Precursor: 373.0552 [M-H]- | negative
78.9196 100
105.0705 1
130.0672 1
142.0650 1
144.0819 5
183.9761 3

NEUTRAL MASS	374.0630
FORMULA	C18H19BrN2O2
PRECURSOR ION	C18H18BrN2O2-
FRAGMENTS	144.0819 C10H10N-, 78.9196 Br-
SMILES	Cc1ccc(C(=O)NCC(=O)Nc2ccc(Br)c(C)c2)cc1C
INSTRUMENT	Bruker timsTOF Pro 2
COLLISION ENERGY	60 eV
CCS	191.2
